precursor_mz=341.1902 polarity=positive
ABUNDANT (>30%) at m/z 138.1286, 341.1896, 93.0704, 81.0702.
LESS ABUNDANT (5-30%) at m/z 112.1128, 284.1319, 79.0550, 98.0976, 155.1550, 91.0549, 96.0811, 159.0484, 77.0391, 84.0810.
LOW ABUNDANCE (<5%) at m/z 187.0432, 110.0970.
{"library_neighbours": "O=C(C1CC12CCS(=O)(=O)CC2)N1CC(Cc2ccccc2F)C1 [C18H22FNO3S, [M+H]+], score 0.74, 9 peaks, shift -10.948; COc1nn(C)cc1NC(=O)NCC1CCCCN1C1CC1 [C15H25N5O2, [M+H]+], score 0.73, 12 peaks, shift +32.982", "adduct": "[M+H]+", "neutral_mass": "340.1821", "formula": "C17H28N2O3S", "smiles": "O=C(NCC1CCCCN1C1CC1)C1CC12CCS(=O)(=O)CC2", "instrument": "Bruker timsTOF Pro 2", "collision_energy": "40 eV", "ccs": "175.7"}
